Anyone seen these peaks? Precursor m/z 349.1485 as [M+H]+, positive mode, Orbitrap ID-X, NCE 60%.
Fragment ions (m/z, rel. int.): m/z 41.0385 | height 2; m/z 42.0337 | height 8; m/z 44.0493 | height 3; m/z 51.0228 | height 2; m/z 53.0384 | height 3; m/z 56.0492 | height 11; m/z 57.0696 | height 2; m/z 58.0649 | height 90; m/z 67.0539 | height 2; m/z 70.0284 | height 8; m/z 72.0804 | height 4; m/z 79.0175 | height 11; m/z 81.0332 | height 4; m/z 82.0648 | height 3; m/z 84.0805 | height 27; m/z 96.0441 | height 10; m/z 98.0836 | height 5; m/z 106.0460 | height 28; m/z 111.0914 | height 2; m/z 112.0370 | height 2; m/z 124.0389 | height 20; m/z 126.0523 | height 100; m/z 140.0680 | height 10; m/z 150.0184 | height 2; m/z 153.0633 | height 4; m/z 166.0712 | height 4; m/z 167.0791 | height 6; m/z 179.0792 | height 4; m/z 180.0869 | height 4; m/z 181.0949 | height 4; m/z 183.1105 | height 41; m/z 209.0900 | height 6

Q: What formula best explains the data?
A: C14H19F3N4O3
Q: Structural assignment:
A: CC1CN(C(=O)NCc2ccc(C(N)=O)o2)CCN1CC(F)(F)F
